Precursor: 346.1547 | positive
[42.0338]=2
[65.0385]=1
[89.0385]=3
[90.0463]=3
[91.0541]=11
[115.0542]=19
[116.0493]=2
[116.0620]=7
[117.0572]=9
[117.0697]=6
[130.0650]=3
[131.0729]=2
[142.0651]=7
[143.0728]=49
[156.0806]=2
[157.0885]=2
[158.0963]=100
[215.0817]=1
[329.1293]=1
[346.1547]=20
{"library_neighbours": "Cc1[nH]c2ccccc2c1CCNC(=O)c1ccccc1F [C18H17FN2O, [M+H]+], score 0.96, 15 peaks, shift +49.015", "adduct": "[M+H]+", "candidate_formulas": "C21H19N3O2 (-0.9 ppm), C14H16FN9O (+3.6 ppm), C12H27NO8S (+4.9 ppm); 30 CHNOPSFCl formulas within 5 ppm", "formula": "C21H19N3O2", "precursor_ion": "C21H20N3O2+", "smiles": "Cn1cc(CCNC(=O)c2cc(=O)[nH]c3ccccc23)c2ccccc21", "instrument": "Orbitrap ID-X, MSn scans merged into one pseudo-MS2", "collision_energy": "merged NCE 20/30/40/60"}
